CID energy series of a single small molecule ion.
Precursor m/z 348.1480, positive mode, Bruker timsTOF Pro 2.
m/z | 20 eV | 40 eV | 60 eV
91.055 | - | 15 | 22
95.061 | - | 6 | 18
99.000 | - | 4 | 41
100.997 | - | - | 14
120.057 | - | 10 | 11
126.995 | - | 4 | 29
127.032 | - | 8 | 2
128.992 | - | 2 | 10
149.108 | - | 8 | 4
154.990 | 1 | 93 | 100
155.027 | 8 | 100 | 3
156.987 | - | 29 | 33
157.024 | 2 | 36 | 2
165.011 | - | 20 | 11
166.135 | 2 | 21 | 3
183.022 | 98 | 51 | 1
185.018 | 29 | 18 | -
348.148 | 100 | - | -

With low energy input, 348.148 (C18H23ClN3O2+) is the prominent product ion; with high energy input, 154.990 (C7H4ClO2+) is.
- How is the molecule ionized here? [M+H]+
- Note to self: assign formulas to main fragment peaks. 183.022 C9H8ClO2+; 166.135 C9H16N3+; 165.011 C9H6ClO+; 155.027 C8H8ClO+; 154.990 C7H4ClO2+; 126.995 C6H4ClO+; 99.000 C5H4Cl+; 95.061 C5H7N2+
- Anyone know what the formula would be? C18H22ClN3O2
- Best-matching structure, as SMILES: CCOc1cc(Cl)ccc1C(=O)N1CCC(Cc2cnn(C)c2)C1
- Can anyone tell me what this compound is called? 4-{[1-(4-chloro-2-ethoxybenzoyl)pyrrolidin-3-yl]methyl}-1-methyl-1H-pyrazole
